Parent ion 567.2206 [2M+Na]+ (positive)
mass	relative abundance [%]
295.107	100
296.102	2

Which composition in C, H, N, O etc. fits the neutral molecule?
C15H16N2O3
Which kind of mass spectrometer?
Bruker timsTOF Pro 2
Which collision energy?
40 eV
Collision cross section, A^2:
232.6
